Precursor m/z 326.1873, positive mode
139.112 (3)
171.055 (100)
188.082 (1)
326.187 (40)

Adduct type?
[M+H]+
How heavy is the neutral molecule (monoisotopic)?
325.1790
Candidate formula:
C19H23N3O2
Major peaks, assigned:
171.055 C10H7N2O+; 139.112 C9H15O+
Identify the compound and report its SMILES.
CC1(C)C(NC(=O)c2ccc(-n3cccn3)cc2)C2CCCOC21
MS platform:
Bruker timsTOF Pro 2
Collision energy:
20 eV
CCS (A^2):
266.6
